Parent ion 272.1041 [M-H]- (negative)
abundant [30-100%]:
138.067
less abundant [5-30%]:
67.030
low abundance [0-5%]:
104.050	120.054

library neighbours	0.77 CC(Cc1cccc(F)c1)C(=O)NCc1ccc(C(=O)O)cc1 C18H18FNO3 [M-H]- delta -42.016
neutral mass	273.1113
candidate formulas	C14H15N3O3 (+0.1 ppm), C11H16FN3O4 (-4.1 ppm), C12H20NO4P (-5.9 ppm), C12H14F3N3O (+9.1 ppm); 25 CHNOPSFCl formulas within 10 ppm
formula	C14H15N3O3
groups	carboxylic acid; amide; benzene ring; pyrazole
smiles	CC(C(=O)NCc1ccc(C(=O)O)cc1)n1cccn1
instrument	Bruker timsTOF Pro 2
collision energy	40 eV
ccs	174.7
